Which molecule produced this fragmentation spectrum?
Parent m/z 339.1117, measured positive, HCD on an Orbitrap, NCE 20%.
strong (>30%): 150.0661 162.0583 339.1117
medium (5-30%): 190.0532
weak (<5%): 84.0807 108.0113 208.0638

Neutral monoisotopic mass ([M+H]+): 339.1117 - 1.0073 = 338.1044 Da
Of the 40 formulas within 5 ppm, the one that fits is C14H18N4O4S (-1.3 ppm, RDBE 8).
Given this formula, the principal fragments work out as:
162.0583 C6H12NO2S+, loss of C8H7N3O2
150.0661 C7H8N3O+, loss of C7H11NO3S
108.0113 C2H6NO2S+, loss of C12H13N3O2
Product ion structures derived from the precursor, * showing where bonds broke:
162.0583 *C1CCN(S(C)(=O)=O)CC1
150.0661 *c1noc(C2CCN(*)CC2)n1
Match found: C14H18N4O4S / Cc1ccc(-c2noc(C3CCN(S(C)(=O)=O)CC3)n2)c(=O)[nH]1
